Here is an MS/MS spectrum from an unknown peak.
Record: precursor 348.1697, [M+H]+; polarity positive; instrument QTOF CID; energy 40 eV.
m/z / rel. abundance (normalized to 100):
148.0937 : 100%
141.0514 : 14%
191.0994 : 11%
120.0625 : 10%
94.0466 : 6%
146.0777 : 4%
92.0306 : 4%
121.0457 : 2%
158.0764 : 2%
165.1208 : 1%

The [M+H]+ assignment implies a neutral mass of 348.1697 - 1.0073 = 347.1624 Da.
Elemental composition C16H21F4N3O (+1.0 ppm, RDBE 6), picked from 49 formulas within 10 ppm.
Fragment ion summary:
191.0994 C8H13F2N2O+, loss of C8H9F2N
148.0937 C7H12F2N+, loss of C9H10F2N2O
146.0777 C7H10F2N+, loss of C9H12F2N2O
141.0514 C8H7F2+, loss of C8H15F2N3O
120.0625 C5H8F2N+, loss of C11H14F2N2O
94.0466 C3H6F2N+, loss of C13H16F2N2O
92.0306 C3H4F2N+, loss of C13H18F2N2O
Substructure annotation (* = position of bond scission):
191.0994 *C(=O)NC1CCN(CC(F)F)CC1
148.0937 *C1CCN(CC(F)F)CC1
146.0777 *C1CCN(CC(F)F)CC1
141.0514 *CCc1c(F)cccc1F
Identified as O=C(NCCc1c(F)cccc1F)NC1CCN(CC(F)F)CC1 (molecular formula C16H21F4N3O).
